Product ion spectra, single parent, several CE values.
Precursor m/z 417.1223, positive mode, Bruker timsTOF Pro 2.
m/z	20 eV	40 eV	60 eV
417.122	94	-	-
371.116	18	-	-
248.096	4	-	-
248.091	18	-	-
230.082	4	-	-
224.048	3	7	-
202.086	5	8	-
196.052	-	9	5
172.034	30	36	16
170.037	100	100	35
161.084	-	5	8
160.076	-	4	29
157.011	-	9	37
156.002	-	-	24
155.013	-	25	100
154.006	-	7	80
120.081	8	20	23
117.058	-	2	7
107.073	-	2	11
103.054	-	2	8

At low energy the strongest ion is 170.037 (C8H9ClNO+), but at high energy 155.013 (C10H3O2+) outgrows it.
{"adduct": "[M+H]+", "fragments": "371.116 C20H20ClN2O3+; 248.091 C13H14NO4+; 170.037 C8H9ClNO+; 160.076 C10H10NO+; 155.013 C10H3O2+; 154.006 C7H5ClNO+; 120.081 C8H10N+; 107.073 C7H9N+", "formula": "C21H21ClN2O5", "smiles": "COc1ccc(Cl)cc1N1CC(C(=O)NC(Cc2ccccc2)C(=O)O)CC1=O", "name": "2-{[1-(5-chloro-2-methoxyphenyl)-5-oxopyrrolidin-3-yl]formamido}-3-phenylpropanoic acid"}
